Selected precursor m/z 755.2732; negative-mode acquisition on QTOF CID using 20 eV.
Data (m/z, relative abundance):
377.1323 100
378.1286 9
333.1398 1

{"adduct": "[2M-H]-", "neutral_mass": "378.1391", "formula": "C19H20F2N2O4", "fragments": "377.1323 C19H19F2N2O4-", "rdbe": "10"}
